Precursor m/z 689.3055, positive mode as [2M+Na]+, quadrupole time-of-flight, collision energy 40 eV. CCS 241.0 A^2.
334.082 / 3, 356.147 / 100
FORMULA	C18H23NO5
FRAGMENTS	356.147 C18H23NNaO5+
